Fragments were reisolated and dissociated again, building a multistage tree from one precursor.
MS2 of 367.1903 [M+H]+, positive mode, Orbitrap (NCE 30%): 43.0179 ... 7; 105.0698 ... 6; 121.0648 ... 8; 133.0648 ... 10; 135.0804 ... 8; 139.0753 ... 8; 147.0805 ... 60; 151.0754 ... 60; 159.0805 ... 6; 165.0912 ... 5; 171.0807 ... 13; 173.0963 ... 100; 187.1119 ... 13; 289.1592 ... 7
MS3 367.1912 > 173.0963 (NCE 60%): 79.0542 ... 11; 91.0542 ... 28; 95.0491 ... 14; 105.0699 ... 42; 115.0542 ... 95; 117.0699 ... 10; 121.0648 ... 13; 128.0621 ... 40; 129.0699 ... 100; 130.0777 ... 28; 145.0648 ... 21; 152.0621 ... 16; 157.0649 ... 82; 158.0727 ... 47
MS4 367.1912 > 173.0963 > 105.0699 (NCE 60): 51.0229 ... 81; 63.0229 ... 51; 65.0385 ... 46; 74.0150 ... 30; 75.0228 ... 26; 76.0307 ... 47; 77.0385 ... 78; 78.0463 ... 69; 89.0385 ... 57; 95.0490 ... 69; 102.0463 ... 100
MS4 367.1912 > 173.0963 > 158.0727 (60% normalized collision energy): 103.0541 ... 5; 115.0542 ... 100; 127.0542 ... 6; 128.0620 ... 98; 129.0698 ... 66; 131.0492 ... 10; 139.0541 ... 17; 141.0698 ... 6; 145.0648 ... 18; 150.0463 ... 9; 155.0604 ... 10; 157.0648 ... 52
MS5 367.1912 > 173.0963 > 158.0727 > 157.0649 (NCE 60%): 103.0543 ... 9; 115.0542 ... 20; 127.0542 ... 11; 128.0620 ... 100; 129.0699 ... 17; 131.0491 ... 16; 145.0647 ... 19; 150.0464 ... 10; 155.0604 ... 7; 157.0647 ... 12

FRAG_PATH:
C23H27O4+ -(C11H14O3)-> C12H13O+ -(C4H4O)-> C8H9+
C23H27O4+ -(C11H14O3)-> C12H13O+ -(CH3)-> C11H10O+ -(H)-> C11H9O+
formula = C23H26O4
smiles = CC(=O)OCC(=O)C1=CCC2C3CCC4=CC(=O)C=CC4(C)C3=CCC12C
